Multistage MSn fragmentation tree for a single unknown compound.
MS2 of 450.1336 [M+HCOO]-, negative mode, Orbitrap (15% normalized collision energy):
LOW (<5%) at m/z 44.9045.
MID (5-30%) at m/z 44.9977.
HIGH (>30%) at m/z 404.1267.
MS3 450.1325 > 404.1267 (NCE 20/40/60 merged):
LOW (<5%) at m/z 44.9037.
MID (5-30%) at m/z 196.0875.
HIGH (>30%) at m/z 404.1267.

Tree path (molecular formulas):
C23H21ClN5O3- -(CH2O2)-> C22H19ClN5O-
{"formula": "C22H20ClN5O", "smiles": "c1c(Cl)cccc1N1CCN(Cc2cncn2Cc2ccc(C#N)cc2)CC1=O"}
